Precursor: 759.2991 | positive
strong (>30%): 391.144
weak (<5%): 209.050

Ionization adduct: [2M+Na]+
Which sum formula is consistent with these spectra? C18H22F2N2O4
Major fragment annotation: 209.050 C8H8F2N2NaO+
What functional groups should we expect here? carboxylic acid, amide, benzene ring, aryl fluoride
Proposed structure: CC(=O)Nc1cc(NC(=O)CC2(CC(=O)O)CCCCC2)c(F)cc1F
MS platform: Bruker timsTOF Pro 2
Collision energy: 40 eV
Collision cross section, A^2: 254.5
